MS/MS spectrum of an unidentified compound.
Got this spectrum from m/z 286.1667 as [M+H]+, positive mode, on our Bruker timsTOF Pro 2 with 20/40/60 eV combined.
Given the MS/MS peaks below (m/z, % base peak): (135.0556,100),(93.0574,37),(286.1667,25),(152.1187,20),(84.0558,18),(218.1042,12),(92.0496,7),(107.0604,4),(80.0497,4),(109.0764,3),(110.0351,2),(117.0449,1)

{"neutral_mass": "285.1590", "precursor_ion": "C15H20N5O+", "fragments": "218.1042 C10H12N5O+, 152.1187 C8H14N3+, 135.0556 C7H7N2O+, 107.0604 C6H7N2+, 93.0574 C6H7N+, 92.0496 C6H6N+, 84.0558 C3H6N3+, 80.0497 C5H6N+", "formula": "C15H19N5O", "groups": "urea, pyridine, pyrazole", "smiles": "O=C(NCc1ccncc1)Nc1ccnn1C1CCCC1"}
